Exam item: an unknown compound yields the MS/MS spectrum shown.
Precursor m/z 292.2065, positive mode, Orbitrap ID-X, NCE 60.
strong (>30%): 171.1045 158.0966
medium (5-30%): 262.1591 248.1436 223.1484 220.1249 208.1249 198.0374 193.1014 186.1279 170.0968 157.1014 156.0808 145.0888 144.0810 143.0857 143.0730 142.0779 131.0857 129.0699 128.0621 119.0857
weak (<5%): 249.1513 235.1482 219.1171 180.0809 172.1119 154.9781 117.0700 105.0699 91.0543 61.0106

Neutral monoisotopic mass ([M+H-H2O]+): 292.2065 + 17.0033 = 309.2098 Da
Filtering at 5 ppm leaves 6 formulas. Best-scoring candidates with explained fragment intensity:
C21H27NO +1.7 ppm, 97%
C18H28FNO2 -2.0 ppm, 72%
C11H25F2N7O +3.0 ppm, 53%
C13H31N3O3S +3.8 ppm, 4%
Note: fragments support C21H27NO best. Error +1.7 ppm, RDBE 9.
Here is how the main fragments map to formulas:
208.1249 C16H16+, loss of C5H10N
193.1014 C15H13+, loss of C6H13N
186.1279 C13H16N+, loss of C8H10
171.1045 C12H13N+, loss of C9H13
170.0968 C12H12N+, loss of C9H14
158.0966 C11H12N+, loss of C10H14
119.0857 C9H11+, loss of C12H15N
Verdict: c1c(C)cc(C(O)(c2cc(C)cc(C)c2)C2CCCN2)cc1C (formula C21H27NO).
